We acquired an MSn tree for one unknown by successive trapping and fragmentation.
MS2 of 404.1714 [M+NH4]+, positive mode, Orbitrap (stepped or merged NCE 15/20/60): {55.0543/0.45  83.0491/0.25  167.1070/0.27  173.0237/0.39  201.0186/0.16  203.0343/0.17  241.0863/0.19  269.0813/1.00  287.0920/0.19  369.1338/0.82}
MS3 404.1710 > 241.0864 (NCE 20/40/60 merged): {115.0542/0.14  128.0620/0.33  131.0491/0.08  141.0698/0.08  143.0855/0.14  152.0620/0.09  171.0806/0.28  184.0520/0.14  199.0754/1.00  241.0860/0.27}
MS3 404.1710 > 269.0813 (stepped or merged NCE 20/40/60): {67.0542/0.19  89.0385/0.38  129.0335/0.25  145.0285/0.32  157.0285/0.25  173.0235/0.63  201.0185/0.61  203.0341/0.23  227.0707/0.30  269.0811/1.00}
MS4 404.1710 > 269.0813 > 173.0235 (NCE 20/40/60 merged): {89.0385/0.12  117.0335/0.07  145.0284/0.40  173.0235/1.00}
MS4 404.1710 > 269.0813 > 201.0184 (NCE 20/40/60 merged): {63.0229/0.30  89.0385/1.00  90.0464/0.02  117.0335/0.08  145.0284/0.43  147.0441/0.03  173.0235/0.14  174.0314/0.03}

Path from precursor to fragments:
C21H26NO7+ -(C6H13NO4)-> C15H13O3+
C21H26NO7+ -(C5H13NO3)-> C16H13O4+ -(C6H8O)-> C10H5O3+
C21H26NO7+ -(C5H13NO3)-> C16H13O4+ -(C5H8)-> C11H5O4+
1. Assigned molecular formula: C21H22O7
2. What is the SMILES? CC=C(C)C(=O)OC(C)(C)C(O)COc1c2occc2cc2ccc(=O)oc12
